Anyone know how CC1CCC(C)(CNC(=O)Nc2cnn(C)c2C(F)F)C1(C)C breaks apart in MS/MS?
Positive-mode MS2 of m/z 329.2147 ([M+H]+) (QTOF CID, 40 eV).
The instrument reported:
74.041/21 83.086/30(C6H11+) 128.062/999(C5H7FN3+) 151.062/101(C6H7N4O+) 154.042/165(C6H5FN3O+) 171.068/46(C6H8FN4O+)
Collision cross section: 179.6
